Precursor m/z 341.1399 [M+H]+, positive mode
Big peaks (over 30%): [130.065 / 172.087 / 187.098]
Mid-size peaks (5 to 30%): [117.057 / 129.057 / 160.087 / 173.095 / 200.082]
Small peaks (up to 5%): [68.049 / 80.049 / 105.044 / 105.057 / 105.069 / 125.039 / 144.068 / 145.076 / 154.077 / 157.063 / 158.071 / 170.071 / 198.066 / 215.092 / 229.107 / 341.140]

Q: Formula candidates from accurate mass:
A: C21H24S2 (+2.0 ppm), C18H17FN4O2 (-2.7 ppm), C11H22F2N6S2 (+3.2 ppm), C19H21N2O2P (-4.2 ppm), C16H16F4N4 (+4.5 ppm); 31 CHNOPSFCl formulas within 5 ppm
Q: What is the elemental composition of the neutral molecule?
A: C18H17FN4O2
Q: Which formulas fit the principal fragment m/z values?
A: 187.098 C10H11N4+, 172.087 C10H10N3+, 160.087 C9H10N3+
Q: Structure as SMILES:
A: Cn1nc(-c2ccccn2)cc1CNC(=O)COc1ccccc1F
Q: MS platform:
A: Orbitrap ID-X
Q: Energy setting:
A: 60% (normalized)
